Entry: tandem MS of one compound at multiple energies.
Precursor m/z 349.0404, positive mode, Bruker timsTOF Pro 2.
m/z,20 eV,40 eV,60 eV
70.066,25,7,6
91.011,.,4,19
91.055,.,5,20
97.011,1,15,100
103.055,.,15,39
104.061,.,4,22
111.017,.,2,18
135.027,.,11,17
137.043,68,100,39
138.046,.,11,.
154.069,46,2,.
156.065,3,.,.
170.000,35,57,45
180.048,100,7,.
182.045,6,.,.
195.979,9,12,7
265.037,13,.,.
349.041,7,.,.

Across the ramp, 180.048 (C9H10NOS+) is the base peak at the low end and 97.011 (C5H5S+) at the high end.
Adduct: [M+H]+
Give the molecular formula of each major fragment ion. 265.037 C8H8F3N4OS+, 195.979 C4HF3N3OS+, 180.048 C9H10NOS+, 170.000 C3H3F3N3S+, 154.069 C8H12NS+, 135.027 C8H7S+, 97.011 C5H5S+, 70.066 C4H8N+
Anyone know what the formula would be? C12H11F3N4OS2
Which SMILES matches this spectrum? O=C(Nc1nnc(C(F)(F)F)s1)N1CCCC1c1cccs1
